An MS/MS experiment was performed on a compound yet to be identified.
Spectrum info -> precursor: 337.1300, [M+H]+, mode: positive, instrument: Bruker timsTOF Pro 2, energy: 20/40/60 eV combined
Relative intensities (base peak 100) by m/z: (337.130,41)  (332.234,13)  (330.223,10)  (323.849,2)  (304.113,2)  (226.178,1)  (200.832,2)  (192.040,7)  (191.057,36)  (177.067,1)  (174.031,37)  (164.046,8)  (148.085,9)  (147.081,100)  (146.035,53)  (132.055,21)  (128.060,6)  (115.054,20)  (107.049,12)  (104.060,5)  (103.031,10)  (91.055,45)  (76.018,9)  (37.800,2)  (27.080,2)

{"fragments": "147.081 C10H11O+; 107.049 C7H7O+; 91.055 C7H7+", "formula": "C18H16N4O3", "smiles": "COc1cccc2c1CCC2NC(=O)c1cc2c(=O)[nH]cnc2cn1"}
